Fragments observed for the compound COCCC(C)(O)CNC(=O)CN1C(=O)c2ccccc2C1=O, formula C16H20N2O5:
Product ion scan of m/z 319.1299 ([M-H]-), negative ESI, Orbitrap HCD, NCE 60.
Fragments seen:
41.998 (70), 132.044 (82), 146.024 (67), 160.039 (100), 171.055 (26), 199.050 (19)
